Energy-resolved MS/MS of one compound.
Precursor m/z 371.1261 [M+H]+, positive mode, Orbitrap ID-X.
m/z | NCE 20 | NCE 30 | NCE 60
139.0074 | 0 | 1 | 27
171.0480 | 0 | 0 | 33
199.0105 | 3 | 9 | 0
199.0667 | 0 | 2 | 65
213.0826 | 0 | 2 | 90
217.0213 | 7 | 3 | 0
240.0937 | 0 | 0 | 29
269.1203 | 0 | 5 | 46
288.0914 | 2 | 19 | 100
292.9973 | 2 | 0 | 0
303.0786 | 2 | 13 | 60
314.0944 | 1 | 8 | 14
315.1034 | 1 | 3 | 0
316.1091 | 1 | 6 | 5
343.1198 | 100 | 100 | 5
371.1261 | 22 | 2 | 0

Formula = C17H15FN6O3
Class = Pyridines and derivatives / Phenylpyridines
Name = Tedizolid
Smiles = C(O)C1CN(c2ccc(-c3ccc(-c4nnn(C)n4)nc3)c(F)c2)C(=O)O1
